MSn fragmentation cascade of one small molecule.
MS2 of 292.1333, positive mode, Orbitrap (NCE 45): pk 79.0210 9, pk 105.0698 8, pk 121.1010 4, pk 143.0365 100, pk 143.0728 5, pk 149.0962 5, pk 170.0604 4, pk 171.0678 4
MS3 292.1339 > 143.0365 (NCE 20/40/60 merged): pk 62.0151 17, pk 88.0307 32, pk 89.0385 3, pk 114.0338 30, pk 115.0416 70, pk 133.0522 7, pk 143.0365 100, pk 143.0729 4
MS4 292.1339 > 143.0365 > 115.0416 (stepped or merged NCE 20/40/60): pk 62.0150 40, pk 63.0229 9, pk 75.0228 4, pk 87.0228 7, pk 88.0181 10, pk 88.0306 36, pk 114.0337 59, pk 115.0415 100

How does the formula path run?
C19H18NO2+ -(C10H13O)-> C9H5NO+ -(CO)-> C8H5N+
Q: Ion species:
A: [M+H-H2O]+
Q: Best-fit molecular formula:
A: C19H19NO3
Q: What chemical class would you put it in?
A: Indolecarboxylic acids and derivatives
Q: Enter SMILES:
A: Cc1ccc(C)c(OCCn2cc(C(=O)O)c3ccccc32)c1
